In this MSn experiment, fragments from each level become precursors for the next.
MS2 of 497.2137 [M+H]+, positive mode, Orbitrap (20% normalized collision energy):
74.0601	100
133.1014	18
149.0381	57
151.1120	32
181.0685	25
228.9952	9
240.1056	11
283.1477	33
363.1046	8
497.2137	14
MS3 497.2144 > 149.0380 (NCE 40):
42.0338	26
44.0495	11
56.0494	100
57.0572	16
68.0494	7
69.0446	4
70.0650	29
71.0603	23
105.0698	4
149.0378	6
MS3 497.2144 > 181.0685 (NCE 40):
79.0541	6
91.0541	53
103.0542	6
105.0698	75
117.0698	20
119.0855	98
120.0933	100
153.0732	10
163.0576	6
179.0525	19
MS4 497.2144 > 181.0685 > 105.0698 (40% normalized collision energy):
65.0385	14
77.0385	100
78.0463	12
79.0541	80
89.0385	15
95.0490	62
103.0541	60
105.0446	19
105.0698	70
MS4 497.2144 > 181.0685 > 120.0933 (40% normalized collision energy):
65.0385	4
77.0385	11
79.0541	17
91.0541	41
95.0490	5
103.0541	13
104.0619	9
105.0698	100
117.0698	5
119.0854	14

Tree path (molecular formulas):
C24H37N2O5S2+ -(C20H28O3S)-> C4H9N2O2S+
C24H37N2O5S2+ -(C14H24N2O4S)-> C10H13OS+ -(CHOS)-> C9H12+
1. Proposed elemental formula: C24H36N2O5S2
2. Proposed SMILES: Cc1cc(C)c(C)c(S(=O)(=O)NCCN(CCO)S(=O)(=O)c2c(C)c(C)cc(C)c2C)c1C
